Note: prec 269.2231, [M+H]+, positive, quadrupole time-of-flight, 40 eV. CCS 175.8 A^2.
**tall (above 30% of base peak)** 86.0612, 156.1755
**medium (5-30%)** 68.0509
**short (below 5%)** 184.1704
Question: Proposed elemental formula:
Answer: C15H28N2O2
Question: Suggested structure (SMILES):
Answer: CC(C)CCC1CCN(C(=O)C2CC(O)CN2)CC1
Question: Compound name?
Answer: 5-[4-(3-methylbutyl)piperidine-1-carbonyl]pyrrolidin-3-ol
